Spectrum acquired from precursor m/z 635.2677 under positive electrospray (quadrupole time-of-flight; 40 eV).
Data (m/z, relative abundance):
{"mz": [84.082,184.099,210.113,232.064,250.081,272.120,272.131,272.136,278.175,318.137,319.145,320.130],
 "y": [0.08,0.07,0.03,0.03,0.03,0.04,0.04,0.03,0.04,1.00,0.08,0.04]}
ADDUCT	[2M+H]+
NEUTRAL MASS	317.1297
FORMULA	C14H23NO5S
RDBE	4
SMILES	CC1(C(=O)O)CCN(C(=O)CCS(=O)(=O)C2CCCC2)C1
